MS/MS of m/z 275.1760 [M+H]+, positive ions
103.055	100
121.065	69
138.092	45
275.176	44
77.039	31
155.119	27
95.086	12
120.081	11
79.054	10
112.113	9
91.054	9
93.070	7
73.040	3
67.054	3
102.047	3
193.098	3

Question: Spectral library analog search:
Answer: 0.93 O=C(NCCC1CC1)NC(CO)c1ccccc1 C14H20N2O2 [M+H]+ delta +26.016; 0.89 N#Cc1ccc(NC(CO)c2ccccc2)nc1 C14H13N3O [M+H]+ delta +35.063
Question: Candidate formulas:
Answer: C16H22N2O2 (+2.2 ppm), C11H22F4N2O (+6.9 ppm), C9H19FN8O (+7.8 ppm); 8 CHNOPSFCl formulas within 10 ppm
Question: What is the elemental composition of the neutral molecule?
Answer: C16H22N2O2
Question: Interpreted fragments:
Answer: 138.092 C8H12NO+; 121.065 C8H9O+; 103.055 C8H7+
Question: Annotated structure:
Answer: O=C(NCCC1=CCCC1)NC(CO)c1ccccc1
Question: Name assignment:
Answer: 3-[2-(cyclopent-1-en-1-yl)ethyl]-1-[(1S)-2-hydroxy-1-phenylethyl]urea
Question: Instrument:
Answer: Bruker timsTOF Pro 2
Question: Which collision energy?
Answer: stepped 20/40/60 eV
Question: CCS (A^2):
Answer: 167.0
